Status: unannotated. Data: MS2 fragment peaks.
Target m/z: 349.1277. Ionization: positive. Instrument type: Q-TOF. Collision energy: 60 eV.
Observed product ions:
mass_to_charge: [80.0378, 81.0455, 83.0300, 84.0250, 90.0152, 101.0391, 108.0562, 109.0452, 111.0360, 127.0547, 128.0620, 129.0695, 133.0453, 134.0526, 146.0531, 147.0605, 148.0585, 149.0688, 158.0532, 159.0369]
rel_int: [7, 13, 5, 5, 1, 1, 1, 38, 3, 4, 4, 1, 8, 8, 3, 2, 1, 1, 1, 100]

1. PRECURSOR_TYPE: [M+H]+
2. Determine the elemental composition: C17H15F3N4O
3. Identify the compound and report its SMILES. Cc1ccc(F)cc1C1(c2noc(-c3cc(C(F)F)n(C)n3)n2)CC1
